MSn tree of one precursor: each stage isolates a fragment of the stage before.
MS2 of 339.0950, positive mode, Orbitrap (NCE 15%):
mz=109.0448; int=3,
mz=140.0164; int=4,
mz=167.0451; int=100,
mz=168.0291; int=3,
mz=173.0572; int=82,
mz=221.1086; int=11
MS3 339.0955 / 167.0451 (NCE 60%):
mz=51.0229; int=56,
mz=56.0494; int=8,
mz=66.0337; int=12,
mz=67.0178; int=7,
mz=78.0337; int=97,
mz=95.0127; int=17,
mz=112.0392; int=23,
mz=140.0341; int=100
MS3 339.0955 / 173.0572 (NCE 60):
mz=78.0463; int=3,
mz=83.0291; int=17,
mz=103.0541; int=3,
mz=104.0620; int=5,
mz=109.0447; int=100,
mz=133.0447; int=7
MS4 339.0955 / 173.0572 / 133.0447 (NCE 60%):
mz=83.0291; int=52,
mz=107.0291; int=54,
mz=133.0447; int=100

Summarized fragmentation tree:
C16H14F3N2O3+, minus C9H7F3 gives C7H7N2O3+
C16H14F3N2O3+, minus C7H6N2O3 gives C9H8F3+, minus F2H2 gives C9H6F+
Question: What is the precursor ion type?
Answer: [M+H]+
Question: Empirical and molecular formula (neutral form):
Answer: C16H13F3N2O3
Question: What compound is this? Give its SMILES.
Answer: O=C(O)c1ccc(C(=O)NC(CC(F)(F)F)c2ccccc2)nc1
